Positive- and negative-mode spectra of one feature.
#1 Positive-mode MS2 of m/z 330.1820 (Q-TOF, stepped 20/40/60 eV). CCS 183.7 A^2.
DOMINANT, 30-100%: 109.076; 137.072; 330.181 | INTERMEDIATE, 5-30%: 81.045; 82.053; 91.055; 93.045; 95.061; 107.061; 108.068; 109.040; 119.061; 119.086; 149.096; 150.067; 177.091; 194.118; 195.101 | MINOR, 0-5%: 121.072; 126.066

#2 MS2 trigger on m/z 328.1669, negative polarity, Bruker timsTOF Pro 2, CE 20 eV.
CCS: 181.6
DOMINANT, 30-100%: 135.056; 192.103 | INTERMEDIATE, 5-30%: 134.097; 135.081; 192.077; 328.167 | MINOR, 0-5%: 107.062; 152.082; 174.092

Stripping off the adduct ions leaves 329.1747 from 330.1820 as [M+H]+; 329.1742 from 328.1669 as [M-H]-.
Q: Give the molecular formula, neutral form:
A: C18H23N3O3
Q: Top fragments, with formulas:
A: from the [M-H]- precursor, 192.103 C11H14NO2-; 192.077 C9H10N3O2-; 135.081 C9H11O-; 135.056 C7H7N2O-; 134.097 C9H12N-
Q: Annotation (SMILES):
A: Cc1cc(C)c(OCC(=O)NC2(c3ncc[nH]3)CCOC2)c(C)c1
Q: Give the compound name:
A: N-[3-(1H-imidazol-2-yl)oxolan-3-yl]-2-(2,4,6-trimethylphenoxy)acetamide
